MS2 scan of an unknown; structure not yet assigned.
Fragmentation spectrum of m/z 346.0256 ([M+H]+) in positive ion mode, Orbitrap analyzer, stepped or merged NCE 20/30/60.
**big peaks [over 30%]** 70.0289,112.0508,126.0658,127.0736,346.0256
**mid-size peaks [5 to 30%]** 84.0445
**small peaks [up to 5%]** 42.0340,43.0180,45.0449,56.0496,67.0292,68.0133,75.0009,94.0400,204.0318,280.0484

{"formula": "C12H12ClN3O5S", "smiles": "COc1cc(NS(=O)(=O)c2ccc(C(=O)O)c(Cl)c2)nn1C", "name": "2-chloro-4-[(5-methoxy-1-methyl-1H-pyrazol-3-yl)sulfamoyl]benzoic acid"}
